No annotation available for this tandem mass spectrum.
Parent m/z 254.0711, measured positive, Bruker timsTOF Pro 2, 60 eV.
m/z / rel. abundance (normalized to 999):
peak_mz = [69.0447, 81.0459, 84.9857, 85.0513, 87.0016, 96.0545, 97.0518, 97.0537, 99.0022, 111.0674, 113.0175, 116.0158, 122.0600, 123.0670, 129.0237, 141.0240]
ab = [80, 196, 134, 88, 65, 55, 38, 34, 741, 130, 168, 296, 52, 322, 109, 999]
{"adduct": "[M+H-NH3]+", "formula": "C9H14N6O2S", "smiles": "C=CCn1c(N)nnc1SC(C)C(=O)NC(N)=O"}
